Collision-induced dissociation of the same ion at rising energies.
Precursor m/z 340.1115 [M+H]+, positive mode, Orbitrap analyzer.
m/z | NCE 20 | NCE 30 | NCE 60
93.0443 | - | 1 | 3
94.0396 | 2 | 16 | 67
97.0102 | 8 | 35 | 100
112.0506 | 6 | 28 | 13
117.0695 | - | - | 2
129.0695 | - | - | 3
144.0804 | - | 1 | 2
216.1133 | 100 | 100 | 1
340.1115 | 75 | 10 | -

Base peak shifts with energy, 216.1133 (C12H14N3O+) first, then 97.0102 (C5H5S+) at the top of the ramp.
1. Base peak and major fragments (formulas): 216.1133 C12H14N3O+; 112.0506 C4H6N3O+; 97.0102 C5H5S+; 94.0396 C4H4N3+
2. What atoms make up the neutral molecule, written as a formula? C18H17N3O2S
3. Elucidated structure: O=C(Cc1ccsc1)N1CC(c2ccccc2)C(c2ncon2)C1
